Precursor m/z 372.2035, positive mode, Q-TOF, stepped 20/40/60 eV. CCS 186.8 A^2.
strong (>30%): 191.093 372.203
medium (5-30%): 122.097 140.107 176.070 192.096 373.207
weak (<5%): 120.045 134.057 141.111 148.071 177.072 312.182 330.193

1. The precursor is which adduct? [M+H]+
2. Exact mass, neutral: 371.1957
3. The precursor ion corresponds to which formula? C19H26N5O3+
4. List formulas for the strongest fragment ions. 191.093 C9H11N4O+, 140.107 C8H14NO+, 122.097 C8H12N+
5. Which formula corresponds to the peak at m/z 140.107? C8H14NO+
6. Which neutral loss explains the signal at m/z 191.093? C10H15NO2
7. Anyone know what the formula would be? C19H25N5O3
8. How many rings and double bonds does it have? 10
9. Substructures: amide, methoxy, benzene ring, piperidine
10. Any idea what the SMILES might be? O(C)c1ccccc1-c1nnc(NC(=O)CCC2CCN(C(C)=O)CC2)[nH]1
